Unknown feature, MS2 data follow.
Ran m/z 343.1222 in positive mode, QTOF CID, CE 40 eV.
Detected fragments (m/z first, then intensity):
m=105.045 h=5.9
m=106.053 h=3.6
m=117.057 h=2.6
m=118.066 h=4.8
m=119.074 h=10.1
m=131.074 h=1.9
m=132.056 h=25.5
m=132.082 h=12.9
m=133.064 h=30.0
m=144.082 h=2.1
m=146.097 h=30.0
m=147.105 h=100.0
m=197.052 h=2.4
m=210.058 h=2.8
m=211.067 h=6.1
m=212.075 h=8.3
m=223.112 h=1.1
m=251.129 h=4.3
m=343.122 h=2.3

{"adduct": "[M+H]+", "formula": "C17H18N4O2S", "smiles": "CN1CCCc2ccc(S(=O)(=O)Nc3ccc4[nH]ncc4c3)cc21"}
